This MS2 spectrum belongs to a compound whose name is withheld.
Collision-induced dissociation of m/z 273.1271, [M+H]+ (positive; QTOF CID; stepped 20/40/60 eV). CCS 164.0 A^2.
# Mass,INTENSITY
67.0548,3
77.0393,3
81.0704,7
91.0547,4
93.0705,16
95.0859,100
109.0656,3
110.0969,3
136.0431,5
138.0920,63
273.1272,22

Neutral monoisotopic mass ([M+H]+): 273.1271 - 1.0073 = 272.1198 Da
Mass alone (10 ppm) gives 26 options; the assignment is C12H20N2O3S, error +1.3 ppm, RDBE 4.
Explained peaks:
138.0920 C8H12NO+, loss of C4H9NO2S
136.0431 C4H10NO2S+, loss of C8H11NO
95.0859 C7H11+, loss of C5H10N2O3S
93.0705 C7H9+, loss of C5H12N2O3S
91.0547 C7H7+, loss of C5H14N2O3S
81.0704 C6H9+, loss of C6H12N2O3S
77.0393 C6H5+, loss of C6H16N2O3S
Result: 4-{2-azaspiro[3.4]octane-2-carbonyl}-1lambda6-thiomorpholine-1,1-dione | C12H20N2O3S | O=C(N1CCS(=O)(=O)CC1)N1CC2(CCCC2)C1
